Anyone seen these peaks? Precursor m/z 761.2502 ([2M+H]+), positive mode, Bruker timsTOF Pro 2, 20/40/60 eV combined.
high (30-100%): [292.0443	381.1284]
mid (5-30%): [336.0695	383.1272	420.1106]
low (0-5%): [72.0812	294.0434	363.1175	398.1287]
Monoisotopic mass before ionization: 380.1206
Write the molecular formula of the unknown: C18H21FN2O4S
Assigned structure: CCN(CCO)C(=O)c1cc(S(=O)(=O)Nc2ccc(F)cc2)ccc1C
Molecule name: N-ethyl-5-[(4-fluorophenyl)sulfamoyl]-N-(2-hydroxyethyl)-2-methylbenzamide
